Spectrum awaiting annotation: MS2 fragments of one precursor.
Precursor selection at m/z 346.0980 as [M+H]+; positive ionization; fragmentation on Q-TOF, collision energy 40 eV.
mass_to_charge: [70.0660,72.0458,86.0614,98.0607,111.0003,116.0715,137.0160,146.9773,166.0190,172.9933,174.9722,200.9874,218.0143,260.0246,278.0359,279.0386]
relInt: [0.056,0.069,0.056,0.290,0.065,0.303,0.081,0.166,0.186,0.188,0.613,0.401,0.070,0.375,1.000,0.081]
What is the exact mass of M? 345.0898. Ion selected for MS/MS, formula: C16H22Cl2NO3+. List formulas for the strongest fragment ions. 278.0359 C11H14Cl2NO3+, 260.0246 C11H12Cl2NO2+, 200.9874 C9H7Cl2O+, 174.9722 C7H5Cl2O+, 116.0715 C5H10NO2+. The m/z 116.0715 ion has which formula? C5H10NO2+. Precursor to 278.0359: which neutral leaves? C5H8. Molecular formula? C16H21Cl2NO3. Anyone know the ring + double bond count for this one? 6. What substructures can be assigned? alcohol, secondary amine, benzene ring, aryl chloride. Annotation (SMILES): OC(CNC1COC2(CCC2)C1)COc1cccc(Cl)c1Cl.
